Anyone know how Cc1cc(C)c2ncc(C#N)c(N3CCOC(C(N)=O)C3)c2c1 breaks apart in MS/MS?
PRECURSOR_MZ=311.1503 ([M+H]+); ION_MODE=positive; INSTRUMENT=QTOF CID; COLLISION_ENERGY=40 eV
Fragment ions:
**STRONG (30-100%)** 197.106 [C13H13N2+]	209.095	210.103 [C13H12N3+]	211.110	224.119 [C14H14N3+]	266.129 [C16H16N3O+]	311.151 [C17H19N4O2+]
**MEDIUM (5-30%)** 196.098 [C13H12N2+]	198.105	208.088 [C13H10N3+]	238.135 [C15H16N3+]	251.106
Ion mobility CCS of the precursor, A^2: 171.1
